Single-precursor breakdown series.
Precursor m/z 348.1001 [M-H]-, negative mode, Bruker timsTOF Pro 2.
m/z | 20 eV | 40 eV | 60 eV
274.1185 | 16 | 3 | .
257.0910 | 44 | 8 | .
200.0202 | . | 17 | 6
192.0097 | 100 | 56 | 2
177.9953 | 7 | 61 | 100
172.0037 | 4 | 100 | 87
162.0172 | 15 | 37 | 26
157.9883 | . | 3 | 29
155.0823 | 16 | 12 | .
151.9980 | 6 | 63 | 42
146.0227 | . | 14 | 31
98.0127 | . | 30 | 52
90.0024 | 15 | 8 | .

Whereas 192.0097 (C7H5F3NS-) is the most intense fragment under gentle conditions, 177.9953 (C6H3F3NS-) prevails under harsh ones.
What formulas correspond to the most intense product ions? 192.0097 C7H5F3NS-; 177.9953 C6H3F3NS-; 172.0037 C7H4F2NS-; 157.9883 C6H2F2NS-; 155.0823 C7H11N2O2-; 151.9980 C7H3FNS-; 146.0227 C6H3F3N-; 98.0127 C3H2N2O2-. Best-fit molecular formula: C14H18F3N3O2S. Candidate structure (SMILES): n1cc(C(F)(F)F)ccc1SCC(=O)NC(C(N)=O)C(C)(C)C.
